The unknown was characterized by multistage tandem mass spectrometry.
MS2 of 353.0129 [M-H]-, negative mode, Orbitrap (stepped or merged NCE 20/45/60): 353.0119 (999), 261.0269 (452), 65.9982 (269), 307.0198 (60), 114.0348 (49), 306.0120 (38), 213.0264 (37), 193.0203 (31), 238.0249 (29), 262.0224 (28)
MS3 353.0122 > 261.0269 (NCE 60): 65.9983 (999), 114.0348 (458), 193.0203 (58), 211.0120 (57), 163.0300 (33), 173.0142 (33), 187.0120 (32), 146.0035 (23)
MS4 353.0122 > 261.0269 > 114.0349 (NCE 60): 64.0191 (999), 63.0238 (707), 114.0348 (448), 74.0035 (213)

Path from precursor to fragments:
C13H4F3N4O5- -(N2O4)-> C13H4F3N2O-
1. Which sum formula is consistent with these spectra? C13H5F3N4O5
2. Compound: SynuClean-D
3. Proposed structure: N#Cc1c(C(F)(F)F)c([N+](=O)[O-])c(-c2cccc([N+](=O)[O-])c2)[nH]c1=O
